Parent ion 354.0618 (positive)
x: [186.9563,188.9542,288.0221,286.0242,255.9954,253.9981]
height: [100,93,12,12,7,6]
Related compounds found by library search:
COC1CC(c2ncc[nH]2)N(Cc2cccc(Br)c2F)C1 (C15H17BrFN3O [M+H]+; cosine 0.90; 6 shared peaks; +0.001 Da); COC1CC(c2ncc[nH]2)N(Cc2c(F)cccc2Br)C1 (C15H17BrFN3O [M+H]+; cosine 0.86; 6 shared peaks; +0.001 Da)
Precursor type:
[M+H]+
What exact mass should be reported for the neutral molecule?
353.0539
What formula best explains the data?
C15H17BrFN3O
Annotated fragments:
286.0242 C12H14BrFNO+; 253.9981 C11H10BrFN+; 186.9563 C7H5BrF+
Structure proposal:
COC1CC(c2ncc[nH]2)N(Cc2ccc(F)cc2Br)C1
Substance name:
2-[(4R)-1-[(2-bromo-4-fluorophenyl)methyl]-4-methoxypyrrolidin-2-yl]-1H-imidazole
MS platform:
Bruker timsTOF Pro 2
Collision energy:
40 eV
CCS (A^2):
165.1
